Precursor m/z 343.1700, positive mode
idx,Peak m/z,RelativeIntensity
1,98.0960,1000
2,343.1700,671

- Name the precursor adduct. [M+H]+
- Exact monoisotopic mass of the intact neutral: 342.1627
- Provide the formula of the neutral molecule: C17H22N6S
- Assign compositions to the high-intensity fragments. 98.0960 C6H12N+
- Write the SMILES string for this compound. CN(C)c1cccc(-c2nn3c(CN4CCCCC4)nnc3s2)c1
- Instrument: Orbitrap ID-X
- Energy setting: NCE 15
